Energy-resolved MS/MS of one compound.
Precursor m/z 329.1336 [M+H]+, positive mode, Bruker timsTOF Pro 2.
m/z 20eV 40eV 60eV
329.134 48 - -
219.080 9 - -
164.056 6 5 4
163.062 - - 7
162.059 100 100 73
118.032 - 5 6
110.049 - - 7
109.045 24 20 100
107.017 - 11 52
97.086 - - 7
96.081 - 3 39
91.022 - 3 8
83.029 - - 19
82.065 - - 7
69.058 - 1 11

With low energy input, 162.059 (C6H12NO2S+) is the prominent product ion; with high energy input, 109.045 (C7H6F+) is.
{"fragments": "162.059 C6H12NO2S+; 109.045 C7H6F+; 107.017 C3H7O2S+; 96.081 C6H10N+; 69.058 C4H7N+", "formula": "C15H21FN2O3S", "smiles": "c1cc(CN(C)C(=O)CN2CCCS(=O)(=O)CC2)ccc1F"}
